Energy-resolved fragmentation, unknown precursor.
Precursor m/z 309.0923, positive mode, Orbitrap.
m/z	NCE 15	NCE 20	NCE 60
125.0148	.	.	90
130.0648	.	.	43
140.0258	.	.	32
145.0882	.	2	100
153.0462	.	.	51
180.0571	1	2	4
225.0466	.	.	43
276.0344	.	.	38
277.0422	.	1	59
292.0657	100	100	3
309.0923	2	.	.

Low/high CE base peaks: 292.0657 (C16H16Cl2N+) / 145.0882 (C10H11N+).
Note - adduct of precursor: [M+H]+. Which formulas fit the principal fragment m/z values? 292.0657 C16H16Cl2N+; 277.0422 C15H13Cl2N+; 276.0344 C15H12Cl2N+; 145.0882 C10H11N+; 140.0258 C7H7ClN+; 125.0148 C7H6Cl+. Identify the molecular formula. C16H18Cl2N2. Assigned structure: CC(N)(c1ccc(Cl)cc1)C(C)(N)c1ccc(Cl)cc1.
